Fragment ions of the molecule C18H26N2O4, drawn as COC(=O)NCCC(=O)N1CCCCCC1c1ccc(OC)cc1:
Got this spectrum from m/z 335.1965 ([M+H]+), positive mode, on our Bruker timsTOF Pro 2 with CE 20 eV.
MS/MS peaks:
(206.1546 100) [C13H20NO+] (130.0503 55) [C5H8NO3+] (335.1974 40) [C18H27N2O4+] (303.1716 15) [C17H23N2O3+] (88.0399 11) [C3H6NO2+] (121.0651 10) [C8H9O+] (189.1279 6) [C13H17O+] (98.0969 5) [C6H12N+].
